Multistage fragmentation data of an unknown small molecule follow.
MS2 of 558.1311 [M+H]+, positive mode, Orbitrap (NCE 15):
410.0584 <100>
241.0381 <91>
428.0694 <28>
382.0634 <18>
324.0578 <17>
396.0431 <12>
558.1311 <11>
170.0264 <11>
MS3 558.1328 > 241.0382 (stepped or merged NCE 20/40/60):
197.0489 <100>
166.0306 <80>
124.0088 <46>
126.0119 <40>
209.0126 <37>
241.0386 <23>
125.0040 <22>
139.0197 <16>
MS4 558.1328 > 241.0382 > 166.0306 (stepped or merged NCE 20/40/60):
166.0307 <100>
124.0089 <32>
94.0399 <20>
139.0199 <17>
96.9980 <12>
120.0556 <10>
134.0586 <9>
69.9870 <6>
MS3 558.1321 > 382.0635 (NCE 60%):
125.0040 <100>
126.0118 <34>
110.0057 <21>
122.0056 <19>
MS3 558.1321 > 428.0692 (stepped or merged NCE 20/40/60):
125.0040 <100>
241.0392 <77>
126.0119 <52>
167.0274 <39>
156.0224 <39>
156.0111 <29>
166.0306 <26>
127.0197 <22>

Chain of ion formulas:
C21H28N5O9S2+ -(C7H12O5)-> C14H16N5O4S2+
C21H28N5O9S2+ -(C6H10O3)-> C15H18N5O6S2+
Q: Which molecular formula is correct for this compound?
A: C21H27N5O9S2
Q: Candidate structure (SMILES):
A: COCC1=C(C(=O)OC(C)OC(=O)OC(C)C)N2C(=O)C(NC(=O)C(=NOC)c3csc(N)n3)C2SC1
Q: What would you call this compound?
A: cefpodoxime proxetil
